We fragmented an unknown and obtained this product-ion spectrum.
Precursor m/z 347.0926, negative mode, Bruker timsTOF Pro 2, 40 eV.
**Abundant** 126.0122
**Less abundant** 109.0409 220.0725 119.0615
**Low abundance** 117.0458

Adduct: [M-H]-
Neutral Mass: 348.0989
Precursor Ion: C16H16ClN4O3-
Fragments: 220.0725 C10H10N3O3-; 126.0122 C6H5ClN-; 109.0409 C5H5N2O-
Formula: C16H17ClN4O3
Rdbe: 10
Groups: amide, benzene ring, aryl chloride
Smiles: Cn1nc(C(=O)NCCCC(=O)Nc2ccc(Cl)cc2)ccc1=O
